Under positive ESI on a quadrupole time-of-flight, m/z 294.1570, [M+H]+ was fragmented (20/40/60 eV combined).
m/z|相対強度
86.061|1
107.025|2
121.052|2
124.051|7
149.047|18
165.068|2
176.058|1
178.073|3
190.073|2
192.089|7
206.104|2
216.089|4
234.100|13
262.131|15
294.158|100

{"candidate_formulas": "C13H19N5O3 (+3.2 ppm), C13H19F4N3 (-6.1 ppm), C12H23NO7 (+7.7 ppm); 15 CHNOPSFCl formulas within 10 ppm", "formula": "C13H19N5O3", "smiles": "C1(CCOC)COCCN1c1nc2c(cnn2C)c(=O)[nH]1"}
